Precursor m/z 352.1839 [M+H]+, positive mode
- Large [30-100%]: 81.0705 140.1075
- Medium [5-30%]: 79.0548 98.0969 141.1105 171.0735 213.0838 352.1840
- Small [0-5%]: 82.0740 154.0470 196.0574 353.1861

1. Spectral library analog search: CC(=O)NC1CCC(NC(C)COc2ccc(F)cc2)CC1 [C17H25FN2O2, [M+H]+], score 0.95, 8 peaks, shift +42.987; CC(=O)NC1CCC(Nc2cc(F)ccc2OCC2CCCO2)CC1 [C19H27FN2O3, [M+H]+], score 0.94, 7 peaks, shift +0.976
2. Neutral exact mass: 351.1758
3. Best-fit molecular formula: C18H23F2N3O2
4. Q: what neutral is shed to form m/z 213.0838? C8H13NO
5. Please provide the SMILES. CC(=O)NC1CCC(NC2CC(=O)N(c3c(F)cccc3F)C2)CC1
6. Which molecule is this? N-(4-{[1-(2,6-difluorophenyl)-5-oxopyrrolidin-3-yl]amino}cyclohexyl)acetamide
7. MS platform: Bruker timsTOF Pro 2
8. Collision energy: stepped 20/40/60 eV
9. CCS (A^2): 190.2
